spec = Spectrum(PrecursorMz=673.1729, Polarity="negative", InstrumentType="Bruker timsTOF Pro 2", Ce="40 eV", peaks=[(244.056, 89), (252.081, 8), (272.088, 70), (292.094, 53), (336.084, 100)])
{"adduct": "[2M-H]-", "neutral_mass": "337.0908", "formula": "C12H17F2N3O4S", "precursor_ion": "C24H33F4N6O8S2-", "rdbe": "5", "smiles": "CCn1cc(S(=O)(=O)N2CCC(F)(F)C(C(=O)O)C2)nc1C"}
